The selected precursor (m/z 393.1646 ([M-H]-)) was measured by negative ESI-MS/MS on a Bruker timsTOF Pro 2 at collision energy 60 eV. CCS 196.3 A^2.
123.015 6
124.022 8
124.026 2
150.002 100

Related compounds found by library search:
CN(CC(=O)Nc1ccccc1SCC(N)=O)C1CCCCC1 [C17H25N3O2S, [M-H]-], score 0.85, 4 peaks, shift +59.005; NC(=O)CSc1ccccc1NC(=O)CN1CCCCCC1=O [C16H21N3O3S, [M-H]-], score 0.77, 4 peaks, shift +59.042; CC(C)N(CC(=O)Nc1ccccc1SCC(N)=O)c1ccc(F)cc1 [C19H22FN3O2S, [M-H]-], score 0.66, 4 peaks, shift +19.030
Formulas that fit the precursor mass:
C23H26N2O2S (+1.0 ppm), C20H24F6O (-3.2 ppm), C12H28F2N4O6S (+5.4 ppm), C14H29F3N2O5S (-7.7 ppm), C20H27ClF4O (+8.2 ppm); 111 CHNOPSFCl formulas within 10 ppm
Write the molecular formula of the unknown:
C23H26N2O2S
What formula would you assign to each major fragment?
150.002 C7H4NOS-; 124.022 C6H6NS-; 123.015 C6H5NS-
Identify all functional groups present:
amide; thioether; benzene ring; piperidine
Deduced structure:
C=CCSc1ccccc1NC(=O)C1CCCN(C(=O)c2ccc(C)cc2)C1
